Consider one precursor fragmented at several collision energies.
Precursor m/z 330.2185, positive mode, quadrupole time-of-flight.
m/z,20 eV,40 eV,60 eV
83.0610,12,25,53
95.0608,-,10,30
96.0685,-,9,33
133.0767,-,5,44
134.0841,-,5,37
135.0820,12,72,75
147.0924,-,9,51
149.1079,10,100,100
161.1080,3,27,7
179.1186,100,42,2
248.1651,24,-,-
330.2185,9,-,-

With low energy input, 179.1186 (C10H15N2O+) is the prominent product ion; with high energy input, 149.1079 (C9H13N2+) is.
Which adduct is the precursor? [M+H]+. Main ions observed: 248.1651 C15H22NO2+; 179.1186 C10H15N2O+; 161.1080 C10H13N2+; 149.1079 C9H13N2+; 147.0924 C9H11N2+; 135.0820 C9H11O+; 134.0841 C8H10N2+; 133.0767 C8H9N2+. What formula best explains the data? C19H27N3O2. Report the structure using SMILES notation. C(NCc1ccc(C)c(OC)c1)(c1nccn1C)C1CCOCC1.
